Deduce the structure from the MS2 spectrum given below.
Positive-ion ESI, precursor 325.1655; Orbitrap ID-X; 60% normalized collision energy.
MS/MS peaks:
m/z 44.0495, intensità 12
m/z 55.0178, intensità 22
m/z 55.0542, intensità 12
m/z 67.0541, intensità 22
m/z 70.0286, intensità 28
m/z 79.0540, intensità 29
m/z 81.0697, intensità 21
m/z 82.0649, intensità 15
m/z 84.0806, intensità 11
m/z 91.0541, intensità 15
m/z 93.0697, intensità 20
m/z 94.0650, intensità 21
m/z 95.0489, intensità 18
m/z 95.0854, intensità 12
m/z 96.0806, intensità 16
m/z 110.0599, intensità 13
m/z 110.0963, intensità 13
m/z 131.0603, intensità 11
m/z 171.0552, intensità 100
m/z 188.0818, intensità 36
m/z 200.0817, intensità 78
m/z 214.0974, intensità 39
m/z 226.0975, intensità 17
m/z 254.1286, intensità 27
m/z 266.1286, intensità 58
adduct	[M+H]+
precursor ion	C18H21N4O2+
fragments	266.1286 C16H16N3O+; 200.0817 C11H10N3O+; 171.0552 C10H7N2O+
formula	C18H20N4O2
smiles	O=C1CC2(CCCN(c3nccc(Oc4ccccc4)n3)C2)CN1
